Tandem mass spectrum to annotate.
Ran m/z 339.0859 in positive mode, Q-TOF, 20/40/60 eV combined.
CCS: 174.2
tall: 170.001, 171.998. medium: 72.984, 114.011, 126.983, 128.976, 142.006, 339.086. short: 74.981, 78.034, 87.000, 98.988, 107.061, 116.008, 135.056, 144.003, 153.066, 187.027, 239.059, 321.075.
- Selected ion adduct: [M+H]+
- Molecular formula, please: C14H15ClN4O4
- Structure, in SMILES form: COc1ncc(C(=O)NC2COCC2Oc2cn[nH]c2)cc1Cl
